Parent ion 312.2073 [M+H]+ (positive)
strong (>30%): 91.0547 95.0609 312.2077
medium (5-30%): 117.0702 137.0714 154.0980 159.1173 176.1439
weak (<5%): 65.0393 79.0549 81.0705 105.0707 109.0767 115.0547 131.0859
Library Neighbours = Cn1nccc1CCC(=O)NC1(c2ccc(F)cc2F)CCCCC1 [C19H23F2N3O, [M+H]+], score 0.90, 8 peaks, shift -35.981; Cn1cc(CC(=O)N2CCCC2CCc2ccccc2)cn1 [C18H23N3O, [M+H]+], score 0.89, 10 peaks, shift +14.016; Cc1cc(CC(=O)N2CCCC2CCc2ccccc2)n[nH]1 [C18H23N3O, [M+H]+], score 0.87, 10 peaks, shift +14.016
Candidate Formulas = C11H27ClFN7 (-0.1 ppm), C19H25N3O (+0.8 ppm), C17H30NO2P (-4.5 ppm), C12H22FN9 (+5.8 ppm), C15H31ClFNO2 (-8.7 ppm); 16 CHNOPSFCl formulas within 10 ppm
Formula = C19H25N3O
Smiles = Cn1cc(CCC(=O)NCC2(Cc3ccccc3)CCC2)cn1
Instrument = Bruker timsTOF Pro 2
Collision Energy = stepped 20/40/60 eV
Ccs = 179.4
